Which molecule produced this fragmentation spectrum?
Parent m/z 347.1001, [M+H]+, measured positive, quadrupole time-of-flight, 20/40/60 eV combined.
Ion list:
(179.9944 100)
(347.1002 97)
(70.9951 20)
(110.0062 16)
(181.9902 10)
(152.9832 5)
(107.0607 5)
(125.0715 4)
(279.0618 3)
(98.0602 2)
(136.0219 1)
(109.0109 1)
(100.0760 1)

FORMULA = C16H18N4OS2
SMILES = c1csc(-c2nc(CN3CCOC(Cn4cccn4)C3)cs2)c1
